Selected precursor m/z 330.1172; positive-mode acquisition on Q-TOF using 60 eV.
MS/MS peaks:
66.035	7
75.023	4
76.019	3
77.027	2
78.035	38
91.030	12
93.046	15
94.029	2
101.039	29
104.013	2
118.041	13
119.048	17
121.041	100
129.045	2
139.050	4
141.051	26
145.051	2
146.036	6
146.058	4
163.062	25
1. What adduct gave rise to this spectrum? [M+H]+
2. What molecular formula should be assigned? C16H13F2N5O
3. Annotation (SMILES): CC(NC(=O)c1ccnc(-n2cncn2)c1)c1cc(F)ccc1F
